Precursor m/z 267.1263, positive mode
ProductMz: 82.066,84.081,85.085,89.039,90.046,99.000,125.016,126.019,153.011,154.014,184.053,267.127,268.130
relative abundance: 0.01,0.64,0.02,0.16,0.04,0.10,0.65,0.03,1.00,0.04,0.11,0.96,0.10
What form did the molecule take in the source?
[M+H]+
Monoisotopic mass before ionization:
266.1186
Formula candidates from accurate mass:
C11H22O5S (+0.9 ppm), C14H19ClN2O (+1.6 ppm), C11H20ClFN2O2 (-2.7 ppm); 17 CHNOPSFCl formulas within 10 ppm
Which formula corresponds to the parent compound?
C14H19ClN2O
Assigned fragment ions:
184.053 C9H11ClNO+, 153.011 C8H6ClO+, 125.016 C7H6Cl+, 89.039 C7H5+, 84.081 C5H10N+
List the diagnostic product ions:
125.016 = chlorobenzyl, 84.081 = tetrahydropyridinium (piperidine type)
Which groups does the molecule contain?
amide; secondary amine; benzene ring; piperidine; aryl chloride
Structure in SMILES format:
Cc1cc(C(=O)N(C)C2CCNCC2)ccc1Cl
Compound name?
4-chloro-N,3-dimethyl-N-(piperidin-4-yl)benzamide
Instrument:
Bruker timsTOF Pro 2
CE:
20/40/60 eV combined
CCS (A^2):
166.6
